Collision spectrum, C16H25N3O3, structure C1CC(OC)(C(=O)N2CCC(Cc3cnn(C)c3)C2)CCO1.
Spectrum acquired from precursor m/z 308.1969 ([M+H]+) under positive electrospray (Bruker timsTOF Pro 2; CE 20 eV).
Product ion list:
peak_mz:
115.0758 166.1344 178.1344 246.1609 276.1712 308.1975
Relative:
7 10 15 100 48 11
label:
[C6H11O2+] [C9H16N3+] [C10H16N3+] [C14H20N3O+] [C15H22N3O2+] [C16H26N3O3+]
CCS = 167.6
